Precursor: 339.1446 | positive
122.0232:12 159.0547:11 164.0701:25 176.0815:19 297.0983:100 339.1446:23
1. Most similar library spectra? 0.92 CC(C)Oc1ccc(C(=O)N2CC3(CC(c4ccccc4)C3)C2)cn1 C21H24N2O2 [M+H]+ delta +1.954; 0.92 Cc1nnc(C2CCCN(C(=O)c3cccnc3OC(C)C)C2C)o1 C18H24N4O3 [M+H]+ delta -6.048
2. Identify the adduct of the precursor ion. [M+H]+
3. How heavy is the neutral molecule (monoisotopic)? 338.1379
4. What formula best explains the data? C18H18N4O3
5. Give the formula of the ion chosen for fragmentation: C18H19N4O3+
6. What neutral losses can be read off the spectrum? C3H6 (propene) to 297.0983
7. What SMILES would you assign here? CC(C)Oc1ccc(C(=O)NCc2nccnc2-c2ccco2)cn1
8. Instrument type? Orbitrap ID-X
9. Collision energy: NCE 15
